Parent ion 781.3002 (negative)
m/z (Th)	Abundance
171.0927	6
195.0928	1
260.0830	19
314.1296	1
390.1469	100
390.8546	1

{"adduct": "[2M-H]-", "formula": "C22H21N3O4", "fragments": "390.1469 C22H20N3O4-; 260.0830 C16H10N3O-", "name": "1-[3-(2-methoxyphenyl)-1-phenyl-1H-pyrazole-4-carbonyl]pyrrolidine-3-carboxylic acid", "smiles": "COc1ccccc1-c1nn(-c2ccccc2)cc1C(=O)N1CCC(C(=O)O)C1", "instrument": "Bruker timsTOF Pro 2", "collision_energy": "20/40/60 eV combined", "ccs": "271.0"}
